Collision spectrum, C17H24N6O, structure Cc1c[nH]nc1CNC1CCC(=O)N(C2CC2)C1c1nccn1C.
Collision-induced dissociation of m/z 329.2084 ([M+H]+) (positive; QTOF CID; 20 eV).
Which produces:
83.0612	63	C4H7N2+
95.0609	62	C5H7N2+
152.1188	52	C8H14N3+
178.0982	617	C9H12N3O+
190.0980	163	C10H12N3O+
247.1560	31	C13H19N4O+
272.1514	999	C14H18N5O+
329.2091	135	C17H25N6O+
Collision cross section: 175.1
